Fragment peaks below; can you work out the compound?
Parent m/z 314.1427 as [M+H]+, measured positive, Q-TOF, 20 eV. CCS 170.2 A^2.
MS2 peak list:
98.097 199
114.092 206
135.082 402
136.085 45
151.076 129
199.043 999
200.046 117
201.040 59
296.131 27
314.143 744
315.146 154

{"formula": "C15H23NO4S", "groups": "alcohol, methoxy, sulfonamide, benzene ring, pyrrolidine", "smiles": "c1c(C)c(OC)cc(C)c1S(=O)(=O)N1CC(C)C(CO)C1"}
